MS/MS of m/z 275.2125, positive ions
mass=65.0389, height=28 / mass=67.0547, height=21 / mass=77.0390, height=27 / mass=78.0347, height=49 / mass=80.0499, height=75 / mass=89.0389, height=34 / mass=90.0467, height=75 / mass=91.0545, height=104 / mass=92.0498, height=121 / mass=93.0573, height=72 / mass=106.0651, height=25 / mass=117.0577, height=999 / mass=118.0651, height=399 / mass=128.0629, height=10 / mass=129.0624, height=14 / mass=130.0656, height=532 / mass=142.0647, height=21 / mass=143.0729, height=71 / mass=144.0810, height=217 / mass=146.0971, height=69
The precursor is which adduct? [M+H]+. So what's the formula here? C17H26N2O. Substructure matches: alcohol; secondary amine; pyridine. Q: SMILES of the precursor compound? CC1CCCC1(O)CNC(c1ccccn1)C1CCC1. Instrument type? Bruker timsTOF Pro 2. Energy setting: 60 eV. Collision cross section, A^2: 167.5.
